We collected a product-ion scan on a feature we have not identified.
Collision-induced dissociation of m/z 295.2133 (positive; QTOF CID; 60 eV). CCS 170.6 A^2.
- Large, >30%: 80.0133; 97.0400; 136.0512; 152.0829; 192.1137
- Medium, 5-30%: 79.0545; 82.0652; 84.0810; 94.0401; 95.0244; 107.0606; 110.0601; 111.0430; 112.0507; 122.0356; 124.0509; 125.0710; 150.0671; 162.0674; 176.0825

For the [M+H]+ case the neutral comes to 295.2133 - 1.0073 = 294.2060 Da.
Note: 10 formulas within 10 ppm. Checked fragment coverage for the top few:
C15H26N4O2 +1.5 ppm, 93%
C13H31N2O3P -4.1 ppm, 20%
C10H27ClN8 +4.4 ppm, 73%
C8H23FN10O +6.8 ppm, 17%
C13H25F3N4 +9.8 ppm, 66%
Fragment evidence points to C15H26N4O2; deviation +1.5 ppm, 5 rings plus double bonds.
Working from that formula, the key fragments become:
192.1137 C10H14N3O+, loss of C5H13NO
176.0825 C9H10N3O+, loss of C6H17NO
152.0829 C7H10N3O+, loss of C8H17NO
150.0671 C7H8N3O+, loss of C8H19NO
136.0512 C6H6N3O+, loss of C9H21NO
122.0356 C5H4N3O+, loss of C10H23NO
97.0400 C4H5N2O+, loss of C11H22N2O
80.0133 C4H2NO+, loss of C11H25N3O
79.0545 C6H7+, loss of C9H20N4O2
Structural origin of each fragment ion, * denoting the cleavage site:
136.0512 *N(*)c1ccc(OCC)nn1
97.0400 *Oc1ccc(*)nn1
Candidate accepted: CCOc1ccc(N2CC(C)N(CCOC)C(C)C2)nn1, C15H26N4O2.
